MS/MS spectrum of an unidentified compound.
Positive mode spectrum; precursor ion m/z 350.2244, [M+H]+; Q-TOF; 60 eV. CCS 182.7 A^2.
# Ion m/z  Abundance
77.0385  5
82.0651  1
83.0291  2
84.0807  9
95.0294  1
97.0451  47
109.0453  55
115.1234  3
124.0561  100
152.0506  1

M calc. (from [M+H]+): 350.2244 - 1.0073 = 349.2171 Da
Taking C19H28FN3O2 from the 23 candidates at 10 ppm (+1.6 ppm error, RDBE 7).
Consistent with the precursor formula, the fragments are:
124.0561 C7H7FN+, loss of C12H22N2O2
115.1234 C6H15N2+, loss of C13H14FNO2
109.0453 C7H6F+, loss of C12H23N3O2; fluorobenzyl
97.0451 C6H6F+, loss of C13H23N3O2
84.0807 C5H10N+, loss of C14H19FN2O2
77.0385 C6H5+, loss of C13H24FN3O2; phenyl
The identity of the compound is CCCCC(=O)N1CCC(CN(C)C(C(N)=O)c2ccc(F)cc2)C1, formula C19H28FN3O2.
